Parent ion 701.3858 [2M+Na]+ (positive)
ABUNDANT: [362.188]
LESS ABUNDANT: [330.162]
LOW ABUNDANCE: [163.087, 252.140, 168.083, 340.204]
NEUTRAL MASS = 339.1980
FORMULA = C17H29N3O2S
FRAGMENTS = 163.087 C9H11N2O+
GROUPS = amide; urea; thioether
SMILES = C1CCN(C(=O)C2CC2)CCN1C(=O)NC1CCCC(SC)C1
NAME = 4-cyclopropanecarbonyl-N-[3-(methylsulfanyl)cyclohexyl]-1,4-diazepane-1-carboxamide
INSTRUMENT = Bruker timsTOF Pro 2
COLLISION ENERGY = 20/40/60 eV combined
CCS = 256.9
